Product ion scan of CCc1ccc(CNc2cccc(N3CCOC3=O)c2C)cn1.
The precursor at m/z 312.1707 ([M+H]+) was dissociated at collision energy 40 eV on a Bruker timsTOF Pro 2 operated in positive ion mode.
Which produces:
ProductMz;I(rel) (%);assignment
121.0888;100;C8H11N+
106.0654;53;C7H8N+
120.0811;43;C8H10N+
77.0390;5;C6H5+
79.0546;5;
312.1712;4;C18H22N3O2+
108.0813;4;C7H10N+
91.0547;2;C7H7+
Collision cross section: 166.4
